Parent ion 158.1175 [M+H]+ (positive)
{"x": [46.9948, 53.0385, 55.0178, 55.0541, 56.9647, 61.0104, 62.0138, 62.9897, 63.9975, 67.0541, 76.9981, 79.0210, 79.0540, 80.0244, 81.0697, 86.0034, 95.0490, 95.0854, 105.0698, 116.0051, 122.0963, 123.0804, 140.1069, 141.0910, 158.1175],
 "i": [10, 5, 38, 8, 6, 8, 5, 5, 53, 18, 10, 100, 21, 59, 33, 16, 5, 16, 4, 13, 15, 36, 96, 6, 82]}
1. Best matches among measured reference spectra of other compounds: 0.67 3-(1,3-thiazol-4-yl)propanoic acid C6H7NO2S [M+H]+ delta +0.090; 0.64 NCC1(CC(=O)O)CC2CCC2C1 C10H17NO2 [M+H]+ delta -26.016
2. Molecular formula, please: C8H15NO2
3. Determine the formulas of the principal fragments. 140.1069 C8H14NO+, 123.0804 C8H11O+, 81.0697 C6H9+, 79.0540 C6H7+, 55.0178 C3H3O+
4. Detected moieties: carboxylic acid, primary amine
5. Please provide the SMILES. NCC1(CC(=O)O)CCCC1
6. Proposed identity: Gababutin
7. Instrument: Orbitrap ID-X, MSn scans merged into one pseudo-MS2
8. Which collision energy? NCE 15/20/30/40/60 merged
